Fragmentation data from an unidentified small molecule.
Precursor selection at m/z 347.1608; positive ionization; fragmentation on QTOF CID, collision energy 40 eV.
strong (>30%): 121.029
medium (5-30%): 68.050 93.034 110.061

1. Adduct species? [M+H]+
2. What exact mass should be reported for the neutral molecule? 346.1529
3. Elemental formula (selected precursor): C18H23N2O5+
4. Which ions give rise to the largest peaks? 121.029 C7H5O2+; 110.061 C6H8NO+; 68.050 C4H6N+
5. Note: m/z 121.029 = C7H5O2+
6. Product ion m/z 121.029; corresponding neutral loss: C11H18N2O3
7. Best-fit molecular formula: C18H22N2O5
8. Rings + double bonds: 9
9. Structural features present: ester; amide; methoxy; benzene ring
10. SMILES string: COC(=O)CCN(C)C(=O)c1ccc(OCc2c(C)noc2C)cc1
